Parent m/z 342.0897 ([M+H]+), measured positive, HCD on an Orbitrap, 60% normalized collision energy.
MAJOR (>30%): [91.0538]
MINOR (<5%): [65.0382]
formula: C19H16ClNO3
fragments: 91.0538 C7H7+
diagnostic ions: 91.0538 = benzyl/tropylium
smiles: c1cc(Cl)cc2ncc(C(=O)OCC)c(OCc3ccccc3)c12
